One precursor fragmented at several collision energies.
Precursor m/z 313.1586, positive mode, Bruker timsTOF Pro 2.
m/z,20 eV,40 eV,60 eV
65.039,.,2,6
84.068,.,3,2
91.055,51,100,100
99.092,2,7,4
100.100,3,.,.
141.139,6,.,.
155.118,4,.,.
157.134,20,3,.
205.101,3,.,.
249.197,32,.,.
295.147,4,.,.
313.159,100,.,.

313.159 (C15H25N2O3S+) rules the low-energy spectrum, and 91.055 (C7H7+) rules the high-energy one.
{"adduct": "[M+H]+", "fragments": "157.134 C8H17N2O+; 91.055 C7H7+", "formula": "C15H24N2O3S", "smiles": "CCC(O)CN1CCN(S(=O)(=O)Cc2ccccc2)CC1", "name": "1-(4-phenylmethanesulfonylpiperazin-1-yl)butan-2-ol"}
